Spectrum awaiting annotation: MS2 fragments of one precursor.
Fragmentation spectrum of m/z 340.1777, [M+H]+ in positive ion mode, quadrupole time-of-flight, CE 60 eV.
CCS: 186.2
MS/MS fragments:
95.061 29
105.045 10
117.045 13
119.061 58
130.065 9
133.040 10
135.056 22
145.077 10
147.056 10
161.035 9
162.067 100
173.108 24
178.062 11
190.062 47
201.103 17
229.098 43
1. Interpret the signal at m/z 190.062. C9H8N3O2+
2. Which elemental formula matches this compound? C18H21N5O2
3. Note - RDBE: 11
4. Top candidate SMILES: C1CCCN(c2ccc(C(N)=O)cc2NC(=O)c2ccc(C)nn2)C1
